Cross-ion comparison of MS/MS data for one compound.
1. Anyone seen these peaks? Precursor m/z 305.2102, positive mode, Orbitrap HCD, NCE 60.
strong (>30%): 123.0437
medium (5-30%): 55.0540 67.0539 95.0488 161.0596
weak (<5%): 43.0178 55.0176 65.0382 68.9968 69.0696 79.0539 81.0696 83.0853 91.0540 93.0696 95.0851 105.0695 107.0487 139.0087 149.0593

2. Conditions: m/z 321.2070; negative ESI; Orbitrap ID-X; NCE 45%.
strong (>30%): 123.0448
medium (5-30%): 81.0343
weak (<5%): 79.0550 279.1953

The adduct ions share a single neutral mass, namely 322.2135 from 305.2102 as [M+H-H2O]+, 322.2143 from 321.2070 as [M-H]-.
Formula: C19H30O4
Fragments: from the [M-H]- precursor, 123.0448 C7H7O2-; 81.0343 C5H5O-
Class: Fatty alcohols
Smiles: CC(O)CCCCCCCCCC(=O)Cc1cc(O)cc(O)c1
